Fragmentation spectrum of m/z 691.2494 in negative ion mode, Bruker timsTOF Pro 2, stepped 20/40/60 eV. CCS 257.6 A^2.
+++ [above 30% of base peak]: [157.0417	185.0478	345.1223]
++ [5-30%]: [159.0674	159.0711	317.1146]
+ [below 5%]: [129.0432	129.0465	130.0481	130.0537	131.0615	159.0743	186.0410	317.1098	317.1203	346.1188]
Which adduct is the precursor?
[2M-H]-
From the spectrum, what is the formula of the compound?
C17H14N8O
Notes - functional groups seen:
amide; benzene ring; pyridine; pyrazole
Assigned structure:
O=C(Cc1ccc(-n2cnnn2)cc1)Nc1cc(-c2ccncc2)n[nH]1
